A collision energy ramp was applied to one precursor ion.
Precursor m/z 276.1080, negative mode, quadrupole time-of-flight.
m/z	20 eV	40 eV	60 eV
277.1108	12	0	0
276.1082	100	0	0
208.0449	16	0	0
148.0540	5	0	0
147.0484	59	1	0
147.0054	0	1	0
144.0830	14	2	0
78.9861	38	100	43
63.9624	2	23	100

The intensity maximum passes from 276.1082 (C12H19FNO3S-) at low energy to 63.9624 (O2S-) at high energy.
adduct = [M-H]-
formula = C12H20FNO3S
smiles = O=C(CS(=O)(=O)C1CCCC1)NC1CC(CF)C1
